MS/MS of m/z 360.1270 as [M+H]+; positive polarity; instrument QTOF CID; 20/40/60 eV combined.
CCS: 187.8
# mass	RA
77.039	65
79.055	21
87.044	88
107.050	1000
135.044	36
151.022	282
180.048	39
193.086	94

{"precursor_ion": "C19H22NO4S+", "fragments": "193.086 C11H13O3+, 180.048 C9H10NOS+, 151.022 C8H7OS+, 135.044 C8H7O2+, 107.050 C7H7O+, 87.044 C4H7O2+, 77.039 C6H5+", "diagnostic_ions": "107.050 = hydroxybenzyl; 77.039 = phenyl", "formula": "C19H21NO4S", "rdbe": "10", "groups": "carboxylic acid, amide, benzene ring, thiophene", "name": "4-{4-[({4H,5H,6H-cyclopenta[b]thiophen-2-yl}formamido)methyl]phenoxy}butanoic acid", "smiles": "O=C(O)CCCOc1ccc(CNC(=O)c2cc3c(s2)CCC3)cc1"}
